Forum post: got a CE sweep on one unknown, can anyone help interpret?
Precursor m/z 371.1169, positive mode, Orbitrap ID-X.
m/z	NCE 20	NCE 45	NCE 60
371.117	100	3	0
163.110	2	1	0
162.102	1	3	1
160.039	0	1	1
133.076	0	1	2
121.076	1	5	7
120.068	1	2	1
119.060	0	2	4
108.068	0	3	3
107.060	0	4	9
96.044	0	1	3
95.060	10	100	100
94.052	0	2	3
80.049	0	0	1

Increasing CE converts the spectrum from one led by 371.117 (C18H19N4O3S+) to one led by 95.060 (C5H7N2+).
adduct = [M+H]+
fragments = 95.060 C5H7N2+
formula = C18H18N4O3S
smiles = O=c1ccc2cc(S(=O)(=O)N3CCN(c4ccccn4)CC3)ccc2[nH]1
name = 6-{[4-(PYRIDIN-2-YL)PIPERAZIN-1-YL]SULFONYL}-1,2-DIHYDROQUINOLIN-2-ONE
